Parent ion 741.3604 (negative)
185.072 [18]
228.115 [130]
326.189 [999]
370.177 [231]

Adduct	[2M-H]-
Formula	C20H25N3O4
Precursor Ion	C40H49N6O8-
Rdbe	10
Smiles	CC(C)(C)C(C(=O)O)C(=O)N1CCN(C(=O)c2cc3ccccc3[nH]2)CC1
Instrument	Bruker timsTOF Pro 2
Collision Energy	stepped 20/40/60 eV
Ccs	272.0
